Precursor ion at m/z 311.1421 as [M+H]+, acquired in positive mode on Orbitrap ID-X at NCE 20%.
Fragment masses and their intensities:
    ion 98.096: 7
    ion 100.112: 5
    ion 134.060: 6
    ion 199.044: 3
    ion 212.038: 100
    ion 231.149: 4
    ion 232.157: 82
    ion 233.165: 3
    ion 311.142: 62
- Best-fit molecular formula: C15H22N2O3S
- Structure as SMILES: CC1CCN(C(=O)c2ccccc2N(C)S(C)(=O)=O)CC1
